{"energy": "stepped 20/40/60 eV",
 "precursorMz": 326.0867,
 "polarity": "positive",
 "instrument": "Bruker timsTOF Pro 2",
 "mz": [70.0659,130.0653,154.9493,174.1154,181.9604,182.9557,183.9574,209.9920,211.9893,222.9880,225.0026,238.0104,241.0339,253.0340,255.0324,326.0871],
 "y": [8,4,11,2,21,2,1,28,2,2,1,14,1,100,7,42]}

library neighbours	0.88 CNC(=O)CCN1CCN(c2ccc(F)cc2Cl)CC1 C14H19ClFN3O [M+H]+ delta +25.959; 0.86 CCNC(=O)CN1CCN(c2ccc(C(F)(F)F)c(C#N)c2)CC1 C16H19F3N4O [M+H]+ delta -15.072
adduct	[M+H]+
formula	C14H20BrN3O
groups	amide; tertiary amine; aniline nitrogen; benzene ring; piperazine; aryl bromide
smiles	CNC(=O)CCN1CCN(c2cccc(Br)c2)CC1
